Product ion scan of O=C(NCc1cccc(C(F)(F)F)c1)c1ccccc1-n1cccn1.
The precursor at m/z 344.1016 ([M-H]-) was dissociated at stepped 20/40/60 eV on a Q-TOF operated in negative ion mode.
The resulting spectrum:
116.0510	100
172.0384	11
200.0329	31
344.1026	39
CCS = 177.5
